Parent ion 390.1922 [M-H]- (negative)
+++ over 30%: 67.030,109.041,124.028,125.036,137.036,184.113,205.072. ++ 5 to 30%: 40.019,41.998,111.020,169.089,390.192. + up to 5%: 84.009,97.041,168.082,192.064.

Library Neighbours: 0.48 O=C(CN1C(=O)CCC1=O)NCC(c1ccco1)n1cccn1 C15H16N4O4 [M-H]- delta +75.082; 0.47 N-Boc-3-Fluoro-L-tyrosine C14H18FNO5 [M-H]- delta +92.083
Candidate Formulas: C15H30N5O5P (+2.6 ppm), C20H24F3N5 (+2.8 ppm), C22H25N5O2 (-3.4 ppm), C15H30F4N3O2P (-4.3 ppm), C10H31ClN9O3P (+4.8 ppm); 33 CHNOPSFCl formulas within 5 ppm
Formula: C22H25N5O2
Precursor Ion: C22H24N5O2-
Fragments: 205.072 C9H9N4O2-; 184.113 C13H14N-; 125.036 C5H5N2O2-
Class: Indoles and derivatives / Pyrroloindoles
Groups: lactam; aniline nitrogen; benzene ring; piperazine; pyrrolidine; imidazole
Smiles: C=CC(C)(C)C12CC3C(=O)NC(Cc4cnc[nH]4)C(=O)N3C1Nc1ccccc12
Name: 3,12-Dihydroroquefortine
Instrument: Orbitrap ID-X, MSn scans merged into one pseudo-MS2
Collision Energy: merged NCE 20/30/40/60
